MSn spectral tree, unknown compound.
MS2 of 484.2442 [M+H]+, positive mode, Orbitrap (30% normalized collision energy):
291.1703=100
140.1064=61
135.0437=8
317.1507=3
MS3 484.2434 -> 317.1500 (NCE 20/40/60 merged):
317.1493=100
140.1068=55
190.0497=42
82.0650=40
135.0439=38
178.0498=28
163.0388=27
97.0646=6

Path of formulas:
C26H34N3O6+ -(C9H13NO2)-> C17H21N2O4+
Q: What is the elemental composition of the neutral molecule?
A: C26H33N3O6
Q: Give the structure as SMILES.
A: CCOC(=O)c1c(C)[nH]c(C(=O)N2CCC(C(C)C(=O)NCc3ccc4c(c3)OCO4)CC2)c1C
